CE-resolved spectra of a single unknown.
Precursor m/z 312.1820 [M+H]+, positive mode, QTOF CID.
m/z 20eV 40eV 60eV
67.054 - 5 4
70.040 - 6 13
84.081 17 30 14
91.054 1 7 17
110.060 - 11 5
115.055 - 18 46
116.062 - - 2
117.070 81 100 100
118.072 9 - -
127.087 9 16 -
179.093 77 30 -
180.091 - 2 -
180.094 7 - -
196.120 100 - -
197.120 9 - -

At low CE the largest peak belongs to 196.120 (C8H14N5O+); by high CE, 117.070 (C9H9+) is largest.
Interpreted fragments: 196.120 C8H14N5O+, 179.093 C8H11N4O+, 127.087 C6H11N2O+, 117.070 C9H9+, 115.055 C9H7+, 110.060 C6H8NO+, 91.054 C7H7+, 84.081 C5H10N+. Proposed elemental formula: C17H21N5O. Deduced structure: O=C(NC1CCc2ccccc21)N1CCC(n2cncn2)CC1.
